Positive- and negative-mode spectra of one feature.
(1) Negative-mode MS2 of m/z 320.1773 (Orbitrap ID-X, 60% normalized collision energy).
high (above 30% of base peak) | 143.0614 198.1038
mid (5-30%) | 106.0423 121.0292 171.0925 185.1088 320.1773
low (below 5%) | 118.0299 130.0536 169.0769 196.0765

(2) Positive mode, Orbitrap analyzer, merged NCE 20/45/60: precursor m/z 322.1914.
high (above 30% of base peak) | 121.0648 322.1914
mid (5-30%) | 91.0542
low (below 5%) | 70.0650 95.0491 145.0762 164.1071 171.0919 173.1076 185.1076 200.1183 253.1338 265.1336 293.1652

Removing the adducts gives 321.1846 from 320.1773 as [M-H]-, 321.1841 from 322.1914 as [M+H]+.
{"formula": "C20H23N3O", "fragments": "from the [M+H]+ precursor, 173.1076 C11H13N2+, 164.1071 C10H14NO+, 145.0762 C9H9N2+, 121.0648 C8H9O+, 91.0542 C7H7+", "smiles": "COc1ccc(CN2CCCC(c3nc4ccccc4[nH]3)C2)cc1"}
